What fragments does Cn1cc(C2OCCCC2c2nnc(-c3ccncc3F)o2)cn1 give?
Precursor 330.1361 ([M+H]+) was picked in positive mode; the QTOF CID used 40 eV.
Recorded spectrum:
strong (>30%): 95.061 [C5H7N2+] 147.092 [C9H11N2+] 192.057 [C9H7FN3O+]
medium (5-30%): 109.040 [C5H5N2O+] 110.047 121.077 124.020 165.066 165.103 175.086 220.088 [C11H11FN3O+] 312.126 [C16H15FN5O+]
Collision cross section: 182.8
